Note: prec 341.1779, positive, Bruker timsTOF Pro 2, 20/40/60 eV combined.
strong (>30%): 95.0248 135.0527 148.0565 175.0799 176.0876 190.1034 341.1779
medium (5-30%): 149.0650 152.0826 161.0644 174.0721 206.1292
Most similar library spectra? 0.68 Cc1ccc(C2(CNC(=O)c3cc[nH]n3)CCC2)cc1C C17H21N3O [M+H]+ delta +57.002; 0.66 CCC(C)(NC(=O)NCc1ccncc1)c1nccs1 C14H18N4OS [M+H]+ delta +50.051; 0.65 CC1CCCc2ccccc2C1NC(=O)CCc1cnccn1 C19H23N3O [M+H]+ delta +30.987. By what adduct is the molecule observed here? [M+H]+. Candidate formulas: C19H21FN4O (+2.0 ppm), C18H26ClFN2O (-3.4 ppm), C15H30Cl2N2O2 (+6.4 ppm); 44 CHNOPSFCl formulas within 10 ppm. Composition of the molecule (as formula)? C19H21FN4O. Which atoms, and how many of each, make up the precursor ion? C19H22FN4O+. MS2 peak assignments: 190.1034 C12H13FN+, 176.0876 C11H11FN+, 175.0799 C11H10FN+, 161.0644 C10H8FN+, 95.0248 C4H3N2O+. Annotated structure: CC(C)(CNC(=O)c1ccnn1C1CC1)c1c[nH]c2cc(F)ccc12.
